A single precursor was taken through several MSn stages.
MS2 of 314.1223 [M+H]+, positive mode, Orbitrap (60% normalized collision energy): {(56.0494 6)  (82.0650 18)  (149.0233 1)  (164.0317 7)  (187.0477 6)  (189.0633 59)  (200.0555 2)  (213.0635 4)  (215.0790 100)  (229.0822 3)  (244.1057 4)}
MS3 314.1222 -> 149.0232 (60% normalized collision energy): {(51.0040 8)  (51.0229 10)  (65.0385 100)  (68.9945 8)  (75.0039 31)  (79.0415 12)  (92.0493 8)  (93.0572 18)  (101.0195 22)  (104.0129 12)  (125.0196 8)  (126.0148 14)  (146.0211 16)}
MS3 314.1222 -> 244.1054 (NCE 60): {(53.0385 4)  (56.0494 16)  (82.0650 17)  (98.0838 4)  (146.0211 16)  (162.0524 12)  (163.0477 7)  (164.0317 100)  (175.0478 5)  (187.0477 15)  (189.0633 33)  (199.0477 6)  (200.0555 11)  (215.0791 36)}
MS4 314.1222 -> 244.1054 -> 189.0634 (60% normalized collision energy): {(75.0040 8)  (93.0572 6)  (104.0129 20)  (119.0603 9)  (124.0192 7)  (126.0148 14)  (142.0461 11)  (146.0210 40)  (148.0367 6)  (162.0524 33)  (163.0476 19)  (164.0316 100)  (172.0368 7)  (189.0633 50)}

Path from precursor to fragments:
C13H15F3N5O+ -(C2H2N2O)-> C11H13F3N3+ -(C3H5N)-> C8H8F3N2+
{"formula": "C13H14F3N5O", "smiles": "C1CN(Cc2nnco2)CCN1c1ccc(C(F)(F)F)cn1"}
